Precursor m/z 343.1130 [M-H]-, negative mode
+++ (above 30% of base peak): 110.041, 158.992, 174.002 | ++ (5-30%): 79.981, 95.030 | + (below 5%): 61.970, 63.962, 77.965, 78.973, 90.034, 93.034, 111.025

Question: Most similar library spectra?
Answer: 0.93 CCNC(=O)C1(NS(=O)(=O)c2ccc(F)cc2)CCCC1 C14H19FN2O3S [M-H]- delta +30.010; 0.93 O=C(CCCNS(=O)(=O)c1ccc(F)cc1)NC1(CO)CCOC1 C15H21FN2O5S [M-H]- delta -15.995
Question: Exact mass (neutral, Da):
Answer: 344.1206
Question: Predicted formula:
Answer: C15H21FN2O4S
Question: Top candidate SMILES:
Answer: CC1CN(C(=O)CCCNS(=O)(=O)c2ccc(F)cc2)CCO1
Question: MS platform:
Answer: Orbitrap ID-X
Question: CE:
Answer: NCE 60
